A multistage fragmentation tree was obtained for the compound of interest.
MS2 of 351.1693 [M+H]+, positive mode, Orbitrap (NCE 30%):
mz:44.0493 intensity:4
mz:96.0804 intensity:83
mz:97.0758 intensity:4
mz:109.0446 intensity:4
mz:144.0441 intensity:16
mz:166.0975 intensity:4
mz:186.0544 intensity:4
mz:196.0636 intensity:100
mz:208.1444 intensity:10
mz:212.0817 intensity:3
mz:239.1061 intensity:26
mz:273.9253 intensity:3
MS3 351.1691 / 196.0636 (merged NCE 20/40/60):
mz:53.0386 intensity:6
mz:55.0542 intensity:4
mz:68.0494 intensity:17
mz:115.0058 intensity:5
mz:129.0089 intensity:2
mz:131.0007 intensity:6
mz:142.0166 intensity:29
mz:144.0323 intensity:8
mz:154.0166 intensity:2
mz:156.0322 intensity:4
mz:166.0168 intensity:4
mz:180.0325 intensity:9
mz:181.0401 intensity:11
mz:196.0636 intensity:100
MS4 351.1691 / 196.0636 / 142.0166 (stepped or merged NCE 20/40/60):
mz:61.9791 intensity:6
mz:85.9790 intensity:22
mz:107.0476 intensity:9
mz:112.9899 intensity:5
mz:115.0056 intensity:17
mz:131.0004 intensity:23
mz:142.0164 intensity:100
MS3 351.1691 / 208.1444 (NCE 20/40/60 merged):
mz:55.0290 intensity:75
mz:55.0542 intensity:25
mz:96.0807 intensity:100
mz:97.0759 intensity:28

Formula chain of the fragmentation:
C16H24ClN6O+, minus C7H13N3O gives C9H11ClN3+, minus C4H6 gives C5H5ClN3+
C16H24ClN6O+, minus C5H6ClN3 gives C11H18N3O+
Determine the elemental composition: C16H23ClN6O. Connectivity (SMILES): CC(C)c1noc(CN2CCC(N(C)c3ncc(Cl)cn3)CC2)n1.
